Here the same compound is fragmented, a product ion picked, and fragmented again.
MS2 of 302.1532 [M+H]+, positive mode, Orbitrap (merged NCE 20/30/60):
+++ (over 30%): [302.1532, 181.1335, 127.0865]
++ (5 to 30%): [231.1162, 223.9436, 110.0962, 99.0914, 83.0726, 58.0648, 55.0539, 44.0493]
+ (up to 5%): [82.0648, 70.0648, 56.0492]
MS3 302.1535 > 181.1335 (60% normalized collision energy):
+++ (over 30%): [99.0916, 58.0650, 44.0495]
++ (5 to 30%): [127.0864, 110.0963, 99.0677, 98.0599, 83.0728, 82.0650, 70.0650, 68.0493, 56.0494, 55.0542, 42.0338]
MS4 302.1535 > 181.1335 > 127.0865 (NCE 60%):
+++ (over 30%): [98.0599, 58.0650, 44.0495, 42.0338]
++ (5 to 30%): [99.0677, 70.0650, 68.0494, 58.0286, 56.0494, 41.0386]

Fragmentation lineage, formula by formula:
C13H24N3O3S+ -(C3H7NO2S)-> C10H17N2O+ -(C4H6)-> C6H11N2O+
Question: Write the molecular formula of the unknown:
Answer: C13H23N3O3S
Question: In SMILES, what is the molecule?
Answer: O=S(=O)(NC1CCN(C2CCN(C)C2=O)CC1)C1CC1
